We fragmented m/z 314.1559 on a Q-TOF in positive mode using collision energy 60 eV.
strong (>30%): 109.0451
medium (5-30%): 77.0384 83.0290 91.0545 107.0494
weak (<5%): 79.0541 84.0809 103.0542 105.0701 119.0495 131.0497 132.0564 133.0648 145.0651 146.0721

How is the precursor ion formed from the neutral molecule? [M+H]+
neutral_monoisotopic_mass: 313.1478
What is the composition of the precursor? C19H21FNO2+
Exercise: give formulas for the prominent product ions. 109.0451 C7H6F+; 107.0494 C7H7O+; 105.0701 C8H9+; 91.0545 C7H7+; 77.0384 C6H5+
Identify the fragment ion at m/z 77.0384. C6H5+
Determine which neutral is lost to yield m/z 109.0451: C12H15NO2
Do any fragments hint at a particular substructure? 109.0451 = fluorobenzyl; 91.0545 = benzyl/tropylium; 84.0809 = tetrahydropyridinium (piperidine type); 77.0384 = phenyl
Molecular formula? C19H20FNO2
Rings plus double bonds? 10
Q: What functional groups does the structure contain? amide; phenol; benzene ring; piperidine; aryl fluoride
Q: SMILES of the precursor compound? O=C(Cc1ccccc1F)N1CCC(c2ccc(O)cc2)CC1
Any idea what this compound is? 2-(2-fluorophenyl)-1-[4-(4-hydroxyphenyl)piperidin-1-yl]ethan-1-one
